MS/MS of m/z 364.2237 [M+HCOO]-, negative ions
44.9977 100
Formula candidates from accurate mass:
C13H30ClN7 (+1.2 ppm), C18H29N3O2 (-1.5 ppm), C11H26FN9O (+3.3 ppm), C11H29N9S (-3.7 ppm)
Which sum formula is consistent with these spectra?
C18H29N3O2
Deduce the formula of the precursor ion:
C19H30N3O4-
Compound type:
Piperidines / N-acylpiperidines
Best-matching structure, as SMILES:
CC(=O)N1CCC(NC(=O)NC23CC4CC(CC(C4)C2)C3)CC1
MS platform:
Orbitrap ID-X
Which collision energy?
NCE 60%
